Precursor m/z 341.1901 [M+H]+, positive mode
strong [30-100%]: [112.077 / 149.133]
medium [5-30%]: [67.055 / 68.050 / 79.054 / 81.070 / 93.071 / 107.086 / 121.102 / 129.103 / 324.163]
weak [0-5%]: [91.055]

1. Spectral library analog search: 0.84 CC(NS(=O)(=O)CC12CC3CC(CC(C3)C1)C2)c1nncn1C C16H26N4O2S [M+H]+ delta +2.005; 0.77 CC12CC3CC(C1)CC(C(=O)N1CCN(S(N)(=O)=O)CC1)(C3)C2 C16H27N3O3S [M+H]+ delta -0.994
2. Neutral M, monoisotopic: 340.1821
3. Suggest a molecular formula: C17H28N2O3S
4. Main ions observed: 149.133 C11H17+; 112.077 C6H10NO+; 93.071 C7H9+
5. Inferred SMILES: NC(=O)CC1CCN(S(=O)(=O)CC2C3CC4CC(C3)CC2C4)C1
6. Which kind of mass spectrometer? Bruker timsTOF Pro 2
7. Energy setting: 40 eV
8. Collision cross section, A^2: 181.8
